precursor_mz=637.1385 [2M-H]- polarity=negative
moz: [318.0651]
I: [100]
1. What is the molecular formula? C15H14ClN3O3
2. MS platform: Bruker timsTOF Pro 2
3. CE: 20 eV
4. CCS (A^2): 243.8
